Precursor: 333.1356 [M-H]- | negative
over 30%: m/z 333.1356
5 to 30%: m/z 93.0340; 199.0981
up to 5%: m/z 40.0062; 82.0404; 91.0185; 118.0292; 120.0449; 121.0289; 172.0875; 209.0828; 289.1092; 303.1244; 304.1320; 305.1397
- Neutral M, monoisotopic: 334.1430
- What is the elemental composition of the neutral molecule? C19H18N4O2
- Identify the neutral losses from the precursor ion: CO (carbon monoxide) to 305.1397
- Structural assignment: c1(CNc2nc(-c3ccc(C)cc3)nnc2C)ccc2c(c1)OCO2
- Can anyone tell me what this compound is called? N-[(2H-1,3-BENZODIOXOL-5-YL)METHYL]-6-METHYL-3-(4-METHYLPHENYL)-1,2,4-TRIAZIN-5-AMINE
- Which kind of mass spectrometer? Orbitrap ID-X
- Energy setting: stepped or merged NCE 20/45/60
